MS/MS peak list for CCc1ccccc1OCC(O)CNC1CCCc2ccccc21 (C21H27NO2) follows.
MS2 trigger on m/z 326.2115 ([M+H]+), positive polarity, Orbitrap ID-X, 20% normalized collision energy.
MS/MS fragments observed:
131.085; 999
196.133; 509
161.096; 37
74.060; 20
